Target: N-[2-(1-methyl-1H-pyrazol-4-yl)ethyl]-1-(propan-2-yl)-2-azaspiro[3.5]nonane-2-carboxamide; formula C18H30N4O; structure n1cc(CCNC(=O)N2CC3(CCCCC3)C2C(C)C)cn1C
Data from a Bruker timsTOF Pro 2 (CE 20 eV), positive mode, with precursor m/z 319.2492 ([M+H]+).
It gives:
95.0860:14 109.0650:4 109.0766:10 112.1126:3 126.1023:20 137.1333:12 138.0929:13 151.1486:3 152.0840:70 152.1445:7 165.1279:4 168.1755:29 169.1088:3 181.1094:20 194.1545:100 319.2498:79
